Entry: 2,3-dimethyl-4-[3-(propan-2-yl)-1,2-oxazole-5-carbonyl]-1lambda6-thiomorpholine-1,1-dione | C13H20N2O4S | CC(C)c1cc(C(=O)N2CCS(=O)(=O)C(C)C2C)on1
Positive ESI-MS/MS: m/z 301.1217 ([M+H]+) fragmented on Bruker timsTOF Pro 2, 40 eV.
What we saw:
mz=68.015 int=11
mz=72.046 int=3
mz=84.082 int=3
mz=86.007 int=3
mz=96.081 int=2
mz=102.001 int=2
mz=110.061 int=3
mz=111.056 int=2
mz=114.002 int=2
mz=125.035 int=4
mz=138.056 int=100
mz=139.053 int=25
mz=164.075 int=2
mz=167.082 int=11
mz=181.098 int=5
CCS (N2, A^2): 172.8
